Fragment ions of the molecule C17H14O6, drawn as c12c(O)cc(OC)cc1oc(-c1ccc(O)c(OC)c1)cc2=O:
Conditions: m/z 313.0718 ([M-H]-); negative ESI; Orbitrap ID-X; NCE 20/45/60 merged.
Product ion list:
m/z 255.0289 | 49 C14H7O5-; 269.0444 | 15 C15H9O5-; 283.0238 | 30 C15H7O6-; 297.0395 | 30 C16H9O6-; 298.0477 | 20 C16H10O6-; 313.0718 | 100 C17H13O6-
